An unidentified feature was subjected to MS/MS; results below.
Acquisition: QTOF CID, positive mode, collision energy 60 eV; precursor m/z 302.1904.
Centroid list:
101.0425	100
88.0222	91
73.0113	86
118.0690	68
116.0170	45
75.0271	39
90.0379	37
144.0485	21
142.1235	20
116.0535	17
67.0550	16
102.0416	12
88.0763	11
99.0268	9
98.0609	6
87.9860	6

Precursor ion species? [M+H]+. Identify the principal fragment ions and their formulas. 101.0425 C5H9S+, 88.0222 C3H6NS+, 73.0113 C3H5S+. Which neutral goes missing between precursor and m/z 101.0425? C9H19N3O2. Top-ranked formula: C14H27N3O2S. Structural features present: tertiary amine; urea; thioether; morpholine. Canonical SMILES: C(=O)(NC(C)C(C)N1CCOCC1)N1CCCSCC1.
